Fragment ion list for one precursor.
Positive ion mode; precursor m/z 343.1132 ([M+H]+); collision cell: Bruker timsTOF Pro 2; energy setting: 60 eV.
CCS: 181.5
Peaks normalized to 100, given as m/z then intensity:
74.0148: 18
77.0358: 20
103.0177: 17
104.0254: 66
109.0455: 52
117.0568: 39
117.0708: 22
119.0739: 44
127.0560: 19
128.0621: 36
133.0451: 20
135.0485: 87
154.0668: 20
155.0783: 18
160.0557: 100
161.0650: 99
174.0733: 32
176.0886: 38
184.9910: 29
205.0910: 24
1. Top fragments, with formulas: 176.0886 C11H11FN+, 160.0557 C10H7FN+, 104.0254 C7H4O+, 103.0177 C7H3O+, 74.0148 C6H2+
2. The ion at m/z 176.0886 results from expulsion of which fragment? C4H9NO4S
3. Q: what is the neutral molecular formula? C15H19FN2O4S
4. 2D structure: CN(CCO)S(=O)(=O)c1ccc(C(=O)N2CCC=C(F)C2)cc1
5. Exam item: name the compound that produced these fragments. 4-(5-fluoro-1,2,3,6-tetrahydropyridine-1-carbonyl)-N-(2-hydroxyethyl)-N-methylbenzene-1-sulfonamide
